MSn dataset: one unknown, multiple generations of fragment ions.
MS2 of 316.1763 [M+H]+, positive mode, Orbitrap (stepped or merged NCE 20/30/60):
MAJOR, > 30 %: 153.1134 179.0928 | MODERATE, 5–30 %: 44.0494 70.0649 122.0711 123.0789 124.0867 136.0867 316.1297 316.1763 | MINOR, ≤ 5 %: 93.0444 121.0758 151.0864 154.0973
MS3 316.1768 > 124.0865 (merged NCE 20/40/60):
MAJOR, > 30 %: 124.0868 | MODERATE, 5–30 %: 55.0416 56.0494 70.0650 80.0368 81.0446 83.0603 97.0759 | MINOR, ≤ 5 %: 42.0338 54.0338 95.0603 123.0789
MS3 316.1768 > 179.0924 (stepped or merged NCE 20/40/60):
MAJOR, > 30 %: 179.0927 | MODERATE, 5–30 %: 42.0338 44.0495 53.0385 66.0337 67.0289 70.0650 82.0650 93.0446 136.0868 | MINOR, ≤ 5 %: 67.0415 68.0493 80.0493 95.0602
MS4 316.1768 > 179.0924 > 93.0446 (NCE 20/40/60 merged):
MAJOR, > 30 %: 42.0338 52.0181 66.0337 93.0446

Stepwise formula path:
C16H22N5O2+ -(C10H12N2O2)-> C6H10N3+
C16H22N5O2+ -(C8H11NO)-> C8H11N4O+ -(C3H6N2O)-> C5H5N2+
FORMULA: C16H21N5O2
SMILES: COc1ccc(NC(=O)NCc2nccc(N(C)C)n2)c(C)c1
